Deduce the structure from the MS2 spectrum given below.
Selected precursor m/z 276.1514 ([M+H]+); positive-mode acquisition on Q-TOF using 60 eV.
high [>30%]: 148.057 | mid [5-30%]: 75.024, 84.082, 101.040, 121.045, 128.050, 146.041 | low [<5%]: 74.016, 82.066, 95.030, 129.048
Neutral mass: 275.1434
Calculated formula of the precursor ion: C15H19FN3O+
MS2 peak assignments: 148.057 C9H7FN+; 146.041 C9H5FN+; 84.082 C5H10N+
Annotate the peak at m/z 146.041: C9H5FN+
What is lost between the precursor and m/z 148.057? C6H12N2O
Molecular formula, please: C15H18FN3O
What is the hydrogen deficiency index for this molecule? 8
Substructure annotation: amide, primary amine, benzene ring, indole, pyrrolidine, aryl fluoride
Propose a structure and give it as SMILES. CC1C(N)CCN1C(=O)Cc1c[nH]c2ccc(F)cc12
